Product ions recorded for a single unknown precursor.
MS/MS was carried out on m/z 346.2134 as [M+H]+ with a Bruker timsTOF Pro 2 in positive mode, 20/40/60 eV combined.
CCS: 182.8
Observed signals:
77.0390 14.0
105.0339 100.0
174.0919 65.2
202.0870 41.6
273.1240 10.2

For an [M+H]+ ion, the uncharged species has mass 346.2134 - 1.0073 = 345.2061 Da.
My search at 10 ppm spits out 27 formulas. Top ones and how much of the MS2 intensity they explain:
C19H27N3O3 +2.6 ppm, 100%
C17H24FN7 -4.6 ppm, 82%
C16H29ClFN5 -9.9 ppm, 96%
m/z 273.1240 is explained by C19H27N3O3 as C15H17N2O3+; no subformula of C16H29ClFN5 matches it.
Note: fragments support C19H27N3O3 best. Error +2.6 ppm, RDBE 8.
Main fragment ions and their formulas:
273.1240 C15H17N2O3+, loss of diethylamine (C4H11N)
202.0870 C12H12NO2+, loss of C7H16N2O
174.0919 C11H12NO+, loss of C8H16N2O2
105.0339 C7H5O+, loss of C12H23N3O2; benzoyl
77.0390 C6H5+, loss of C13H23N3O3; phenyl
Candidate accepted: CN(CC(=O)N(CC)CC)C(=O)C1CCCN1C(=O)c1ccccc1, C19H27N3O3.
